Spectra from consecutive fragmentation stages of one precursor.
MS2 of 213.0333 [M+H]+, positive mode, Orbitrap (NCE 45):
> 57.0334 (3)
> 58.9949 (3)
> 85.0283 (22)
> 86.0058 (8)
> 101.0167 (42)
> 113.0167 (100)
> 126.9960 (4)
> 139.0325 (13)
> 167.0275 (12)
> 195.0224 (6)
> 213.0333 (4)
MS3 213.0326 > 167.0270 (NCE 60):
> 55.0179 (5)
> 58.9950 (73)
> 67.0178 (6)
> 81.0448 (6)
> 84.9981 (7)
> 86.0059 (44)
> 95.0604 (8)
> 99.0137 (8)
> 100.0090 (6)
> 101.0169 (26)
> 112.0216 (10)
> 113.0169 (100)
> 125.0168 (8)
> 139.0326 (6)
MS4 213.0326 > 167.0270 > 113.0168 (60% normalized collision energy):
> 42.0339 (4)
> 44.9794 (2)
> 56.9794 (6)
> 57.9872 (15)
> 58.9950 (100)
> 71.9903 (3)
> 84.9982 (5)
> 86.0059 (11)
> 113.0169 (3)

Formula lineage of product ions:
C8H9N2O3S+ -(CH2O2)-> C7H7N2OS+ -(C3H2O)-> C4H5N2S+
1. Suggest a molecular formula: C8H8N2O3S
2. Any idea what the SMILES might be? O=C(O)C1CC(=O)N(c2nccs2)C1
